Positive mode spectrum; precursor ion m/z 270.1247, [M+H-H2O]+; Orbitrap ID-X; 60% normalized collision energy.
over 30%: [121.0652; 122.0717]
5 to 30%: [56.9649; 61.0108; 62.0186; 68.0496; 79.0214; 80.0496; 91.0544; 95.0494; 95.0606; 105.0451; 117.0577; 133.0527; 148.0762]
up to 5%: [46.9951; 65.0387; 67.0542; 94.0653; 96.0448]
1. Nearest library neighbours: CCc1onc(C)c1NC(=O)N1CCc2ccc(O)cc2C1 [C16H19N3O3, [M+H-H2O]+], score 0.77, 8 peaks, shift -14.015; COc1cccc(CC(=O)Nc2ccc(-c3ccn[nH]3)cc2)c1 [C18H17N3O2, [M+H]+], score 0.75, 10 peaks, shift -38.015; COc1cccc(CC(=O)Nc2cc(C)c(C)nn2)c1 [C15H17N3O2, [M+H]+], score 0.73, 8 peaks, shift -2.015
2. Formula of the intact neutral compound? C15H17N3O3
3. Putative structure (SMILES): COc1cccc(C(O)C(=O)N2CCc3cn[nH]c3C2)c1
